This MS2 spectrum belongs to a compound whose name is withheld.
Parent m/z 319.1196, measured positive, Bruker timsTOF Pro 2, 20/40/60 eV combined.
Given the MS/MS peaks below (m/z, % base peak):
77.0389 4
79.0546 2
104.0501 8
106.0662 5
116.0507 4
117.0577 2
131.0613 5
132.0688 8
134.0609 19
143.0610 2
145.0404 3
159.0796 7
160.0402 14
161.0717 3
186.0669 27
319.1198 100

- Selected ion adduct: [M+H]+
- Exact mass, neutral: 318.1117
- Diagnostic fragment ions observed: 77.0389 = phenyl
- Formula: C18H14N4O2
- Substructures: amide; benzene ring; pyridine; furan; imidazole
- Which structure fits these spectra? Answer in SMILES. c1(C)ccc2oc(C(=O)Nc3cccc(-n4ccnc4)c3)cc2n1
